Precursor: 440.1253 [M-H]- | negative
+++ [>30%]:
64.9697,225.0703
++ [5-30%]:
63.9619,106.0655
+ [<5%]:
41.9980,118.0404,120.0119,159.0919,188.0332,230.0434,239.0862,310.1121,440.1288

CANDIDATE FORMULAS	C20H22F3N3O3S (-1.9 ppm), C16H25ClFN3O8 (+2.6 ppm), C18H16FN9O4 (+3.7 ppm), C16H18F3N9OS (+4.2 ppm); 123 CHNOPSFCl formulas within 5 ppm
FORMULA	C20H22F3N3O3S
GROUPS	amide, aniline nitrogen, sulfonamide, benzene ring, piperazine, trifluoromethyl
SMILES	O=C(NCCS(=O)(=O)N1CCN(c2ccccc2)CC1)c1ccccc1C(F)(F)F
INSTRUMENT	Orbitrap ID-X
COLLISION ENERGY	merged NCE 20/30/60
